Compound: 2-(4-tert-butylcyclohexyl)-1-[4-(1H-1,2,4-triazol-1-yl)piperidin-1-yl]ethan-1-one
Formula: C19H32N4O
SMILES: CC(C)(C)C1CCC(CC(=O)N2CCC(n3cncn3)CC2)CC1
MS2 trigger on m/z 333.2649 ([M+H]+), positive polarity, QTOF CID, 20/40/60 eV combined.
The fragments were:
big peaks: [333.2655 / 84.0810 / 153.1143]
mid-size peaks: [264.2327 / 107.0861 / 81.0700 / 163.1489 / 137.1328]
CCS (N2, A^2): 193.1
